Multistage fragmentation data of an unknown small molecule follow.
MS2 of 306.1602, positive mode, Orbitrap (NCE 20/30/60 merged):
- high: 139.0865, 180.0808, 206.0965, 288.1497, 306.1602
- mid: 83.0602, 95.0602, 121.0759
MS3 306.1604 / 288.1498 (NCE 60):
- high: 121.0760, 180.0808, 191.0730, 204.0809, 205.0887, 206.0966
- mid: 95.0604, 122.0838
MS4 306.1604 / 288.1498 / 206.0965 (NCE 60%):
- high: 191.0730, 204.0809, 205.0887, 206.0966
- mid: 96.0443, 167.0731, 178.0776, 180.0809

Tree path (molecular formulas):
C19H20N3O+, minus H2O gives C19H18N3+, minus C4H6N2 gives C15H12N+
- Which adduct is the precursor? [M+H]+
- Deduce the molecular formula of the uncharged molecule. C19H19N3O
- Please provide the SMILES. Cc1ccn(CC(O)Cn2c3ccccc3c3ccccc32)n1
